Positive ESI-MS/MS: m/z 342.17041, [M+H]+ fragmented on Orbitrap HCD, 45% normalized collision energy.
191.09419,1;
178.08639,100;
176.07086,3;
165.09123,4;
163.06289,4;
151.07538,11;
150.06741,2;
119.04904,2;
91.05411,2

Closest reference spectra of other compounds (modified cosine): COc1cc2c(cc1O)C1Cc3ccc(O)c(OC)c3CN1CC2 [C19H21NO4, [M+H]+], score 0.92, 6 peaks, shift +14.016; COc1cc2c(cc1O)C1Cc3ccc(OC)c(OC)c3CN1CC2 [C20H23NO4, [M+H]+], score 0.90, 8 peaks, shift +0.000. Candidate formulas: C12H25ClFN5O3 (+0.4 ppm), C20H23NO4 (+1.2 ppm), C14H29Cl2N3O2 (-1.6 ppm), C21H19N5 (-2.7 ppm); 17 CHNOPSFCl formulas within 5 ppm. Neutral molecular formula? C20H23NO4. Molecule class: Alkaloids and derivatives / Protoberberine alkaloids and derivatives. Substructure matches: phenol, methoxy, tertiary amine, benzene ring. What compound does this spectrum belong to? (+)-Corypalmine. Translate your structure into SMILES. c1(O)cc2c(cc1OC)C1Cc3ccc(OC)c(OC)c3CN1CC2. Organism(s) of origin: Annona leptopetala, Guatteria friesiana, Corydalis turtschaninovii and 11 more.
